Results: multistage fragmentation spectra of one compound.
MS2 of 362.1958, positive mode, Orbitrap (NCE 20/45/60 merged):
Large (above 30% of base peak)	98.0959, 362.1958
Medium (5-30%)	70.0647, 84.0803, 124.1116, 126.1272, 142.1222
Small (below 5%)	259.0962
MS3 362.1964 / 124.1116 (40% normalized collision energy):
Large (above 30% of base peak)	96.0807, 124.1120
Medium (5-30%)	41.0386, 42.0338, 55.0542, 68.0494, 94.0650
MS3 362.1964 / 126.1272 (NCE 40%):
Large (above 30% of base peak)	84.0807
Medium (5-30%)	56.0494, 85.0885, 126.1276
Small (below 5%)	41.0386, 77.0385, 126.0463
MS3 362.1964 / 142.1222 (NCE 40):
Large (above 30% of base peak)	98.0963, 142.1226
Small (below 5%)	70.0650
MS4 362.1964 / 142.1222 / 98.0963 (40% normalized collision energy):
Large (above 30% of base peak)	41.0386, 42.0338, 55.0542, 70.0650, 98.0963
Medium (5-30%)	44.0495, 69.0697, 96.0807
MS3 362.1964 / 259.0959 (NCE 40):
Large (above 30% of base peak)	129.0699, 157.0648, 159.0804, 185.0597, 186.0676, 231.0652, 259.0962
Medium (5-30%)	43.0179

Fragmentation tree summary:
C20H28NO5+, minus C12H14O5 gives C8H14N+
C20H28NO5+, minus C12H12O5 gives C8H16N+
C20H28NO5+, minus C12H12O4 gives C8H16NO+, minus C2H4O gives C6H12N+
C20H28NO5+, minus C5H13NO gives C15H15O4+
1. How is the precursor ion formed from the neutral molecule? [M+H]+
2. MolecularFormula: C20H27NO5
3. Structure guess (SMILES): C1CCCCN1CC(O)COc1cccc2oc(C(=O)OCC)c(C)c12
